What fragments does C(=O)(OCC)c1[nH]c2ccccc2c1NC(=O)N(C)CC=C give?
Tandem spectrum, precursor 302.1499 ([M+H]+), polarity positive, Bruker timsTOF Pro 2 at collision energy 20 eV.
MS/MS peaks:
98.060 1000
231.077 603
185.035 598
72.081 170
215.069 154
256.108 148
203.045 110
302.150 76
70.065 46
199.087 27
